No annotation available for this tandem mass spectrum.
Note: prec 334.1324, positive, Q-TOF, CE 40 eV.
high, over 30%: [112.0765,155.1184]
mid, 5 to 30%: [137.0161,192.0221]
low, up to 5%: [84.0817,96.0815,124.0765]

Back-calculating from [M+H]+, 334.1324 - 1.0073 yields a neutral mass of 333.1251 Da.
How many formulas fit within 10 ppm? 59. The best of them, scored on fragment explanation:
C17H20ClN3O2 +2.2 ppm, 100%
C16H20N3O3P +2.7 ppm, 100%
C15H16FN5O3 +4.2 ppm, 100%
C12H21Cl2N7 +4.7 ppm, 100%
In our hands C17H20ClN3O2 and C12H21Cl2N7 covered the product ions equally; we went with C17H20ClN3O2 (+2.2 ppm, RDBE 9).
Proposed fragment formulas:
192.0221 C10H7ClNO+, loss of C7H14N2O
155.1184 C8H15N2O+, loss of C9H6ClNO
124.0765 C7H10NO+, loss of C10H11ClN2O
112.0765 C6H10NO+, loss of C11H11ClN2O
84.0817 C5H10N+, loss of C12H11ClN2O2; tetrahydropyridinium (piperidine type)
Possible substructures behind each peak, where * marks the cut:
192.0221 *Cc1ncc(-c2cccc(Cl)c2)o1
155.1184 *CN1CCCC(C(=O)NC)C1
124.0765 *CN1CCCC(C(*)=O)C1
84.0817 *C1CCCN(*)C1
So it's CNC(=O)C1CCCN(Cc2ncc(-c3cccc(Cl)c3)o2)C1, which fits C17H20ClN3O2.
